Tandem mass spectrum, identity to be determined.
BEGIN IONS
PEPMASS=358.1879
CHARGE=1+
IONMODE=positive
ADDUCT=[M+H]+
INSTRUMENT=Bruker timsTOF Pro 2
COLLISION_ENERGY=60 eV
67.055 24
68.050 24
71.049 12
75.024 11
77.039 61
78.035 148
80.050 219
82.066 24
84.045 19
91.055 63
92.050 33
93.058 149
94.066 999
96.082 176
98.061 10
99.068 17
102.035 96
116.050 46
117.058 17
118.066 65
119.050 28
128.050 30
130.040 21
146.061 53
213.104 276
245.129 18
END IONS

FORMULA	C18H23N5O3
SMILES	O(C)C1CC(c2n[nH]c(=O)n2CC)N(CCOc2ccc(C#N)cc2)C1
NAME	4-{2-[(2S,4S)-2-(4-ethyl-5-oxo-4,5-dihydro-1H-1,2,4-triazol-3-yl)-4-methoxypyrrolidin-1-yl]ethoxy}benzonitrile
